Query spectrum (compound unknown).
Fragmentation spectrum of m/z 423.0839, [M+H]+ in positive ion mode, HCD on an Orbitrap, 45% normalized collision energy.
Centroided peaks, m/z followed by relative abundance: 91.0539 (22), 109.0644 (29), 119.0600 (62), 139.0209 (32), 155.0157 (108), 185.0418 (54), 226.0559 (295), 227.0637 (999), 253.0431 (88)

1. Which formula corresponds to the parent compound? C22H18N2O3S2
2. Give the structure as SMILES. c12ccccc1ccc(-c1csc(NC(=O)CS(=O)(=O)c3ccc(C)cc3)n1)c2
